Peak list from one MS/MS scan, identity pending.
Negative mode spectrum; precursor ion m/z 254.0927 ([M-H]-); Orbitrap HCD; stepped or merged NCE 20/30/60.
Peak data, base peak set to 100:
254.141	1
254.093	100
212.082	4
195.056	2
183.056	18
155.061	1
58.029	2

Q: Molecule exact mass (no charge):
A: 255.1008
Q: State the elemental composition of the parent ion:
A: C14H12N3O2-
Q: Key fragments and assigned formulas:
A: 212.082 C12H10N3O-; 183.056 C11H7N2O-
Q: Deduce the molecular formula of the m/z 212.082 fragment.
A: C12H10N3O-
Q: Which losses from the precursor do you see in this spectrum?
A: C2H2O (ketene) to 212.082
Q: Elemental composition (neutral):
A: C14H13N3O2
Q: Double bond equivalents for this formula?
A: 10
Q: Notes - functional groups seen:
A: amide; lactam; nitrile; benzene ring; pyrrolidine
Q: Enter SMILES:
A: CC(=O)N1CC(C#N)C2(C1)C(=O)Nc1ccccc12
